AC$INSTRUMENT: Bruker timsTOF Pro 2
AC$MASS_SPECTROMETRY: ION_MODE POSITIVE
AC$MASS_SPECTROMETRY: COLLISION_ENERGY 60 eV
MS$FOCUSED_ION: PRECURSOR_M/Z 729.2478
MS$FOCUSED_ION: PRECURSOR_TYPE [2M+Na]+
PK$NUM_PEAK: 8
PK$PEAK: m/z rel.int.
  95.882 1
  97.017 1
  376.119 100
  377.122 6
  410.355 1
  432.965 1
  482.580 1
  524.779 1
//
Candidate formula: C18H16FN5O2. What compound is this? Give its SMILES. N#Cc1c(CCCNC(=O)c2ccoc2)nn(-c2ccc(F)cc2)c1N. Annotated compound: N-{3-[5-amino-4-cyano-1-(4-fluorophenyl)-1H-pyrazol-3-yl]propyl}furan-3-carboxamide.
